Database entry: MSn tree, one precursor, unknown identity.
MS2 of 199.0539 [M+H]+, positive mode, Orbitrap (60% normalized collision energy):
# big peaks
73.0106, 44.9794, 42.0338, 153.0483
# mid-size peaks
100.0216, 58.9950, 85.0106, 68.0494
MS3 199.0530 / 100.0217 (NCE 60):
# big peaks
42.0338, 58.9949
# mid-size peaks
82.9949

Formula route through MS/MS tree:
C8H11N2O2S+, minus C4H5NO2 gives C4H6NS+
Formula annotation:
C8H10N2O2S
SMILES:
Cc1nsc(NC2CC2)c1C(=O)O
